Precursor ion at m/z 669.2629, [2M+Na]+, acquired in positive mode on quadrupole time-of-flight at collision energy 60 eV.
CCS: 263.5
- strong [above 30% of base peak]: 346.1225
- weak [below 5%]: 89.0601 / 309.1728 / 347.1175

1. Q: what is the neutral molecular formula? C15H16F3N5
2. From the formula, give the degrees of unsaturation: 9
